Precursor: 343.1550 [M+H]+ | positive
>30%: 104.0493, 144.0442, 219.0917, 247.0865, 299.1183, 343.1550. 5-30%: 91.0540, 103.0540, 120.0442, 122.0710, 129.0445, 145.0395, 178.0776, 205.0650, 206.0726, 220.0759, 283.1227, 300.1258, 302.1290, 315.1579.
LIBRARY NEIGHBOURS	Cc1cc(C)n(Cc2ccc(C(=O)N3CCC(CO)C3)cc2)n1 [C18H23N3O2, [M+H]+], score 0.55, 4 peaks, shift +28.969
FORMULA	C21H18N4O
RDBE	15
SMILES	Cc1cc(C)n(-c2nc(-c3ccccc3)cc(-c3ccccc3O)n2)n1
INSTRUMENT	Orbitrap ID-X
COLLISION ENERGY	60% (normalized)
